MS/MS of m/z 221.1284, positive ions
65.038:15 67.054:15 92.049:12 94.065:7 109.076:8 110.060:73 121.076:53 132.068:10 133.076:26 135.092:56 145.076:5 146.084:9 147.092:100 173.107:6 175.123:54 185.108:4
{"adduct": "[M+H]+", "formula": "C12H16N2O2", "fragments": "175.123 C11H15N2+; 147.092 C9H11N2+; 135.092 C8H11N2+; 133.076 C8H9N2+; 121.076 C7H9N2+; 110.060 C6H8NO+; 67.054 C5H7+; 65.038 C5H5+", "groups": "carboxylic acid; pyridine; piperidine", "smiles": "Cc1ccc(N2CCCC(C(=O)O)C2)nc1", "name": "1-(5-METHYLPYRIDIN-2-YL)PIPERIDINE-3-CARBOXYLIC ACID", "instrument": "Orbitrap ID-X", "collision_energy": "60% (normalized)"}
